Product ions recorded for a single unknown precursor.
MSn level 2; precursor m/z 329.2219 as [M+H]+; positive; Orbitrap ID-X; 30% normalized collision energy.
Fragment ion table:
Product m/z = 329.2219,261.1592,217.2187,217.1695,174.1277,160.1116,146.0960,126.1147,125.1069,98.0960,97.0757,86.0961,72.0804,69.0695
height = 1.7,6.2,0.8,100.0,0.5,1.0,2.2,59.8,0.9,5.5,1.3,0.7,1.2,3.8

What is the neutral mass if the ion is [M+H]+? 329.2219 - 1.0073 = 328.2146 Da.
Searched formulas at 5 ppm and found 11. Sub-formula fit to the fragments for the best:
C10H26F2N8O2 -0.2 ppm, 97%
C20H28N2O2 -1.4 ppm, 100%
C11H30FN6O2P -1.7 ppm, 97%
C13H25FN8O +3.3 ppm, 96%
Coverage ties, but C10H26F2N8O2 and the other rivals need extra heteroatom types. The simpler C20H28N2O2 is right (-1.4 ppm; RDBE 8).
Fragment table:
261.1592 C15H21N2O2+, loss of C5H8
217.1695 C14H21N2+, loss of C6H8O2
126.1147 C7H14N2+, loss of C13H15O2
98.0960 C6H12N+, loss of C14H17NO2
69.0695 C5H9+, loss of C15H20N2O2
Each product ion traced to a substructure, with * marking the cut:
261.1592 *OC(=O)N1CCN(C2CC2)CC1Cc1ccccc1
217.1695 *N1CCN(C2CC2)CC1Cc1ccccc1
126.1147 *C1CN(C2CC2)CCN1*
98.0960 *CCN(C*)C1CC1
All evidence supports C20H28N2O2 with the connectivity O=C(OC1CCCC1)N1CCN(C2CC2)CC1Cc1ccccc1.
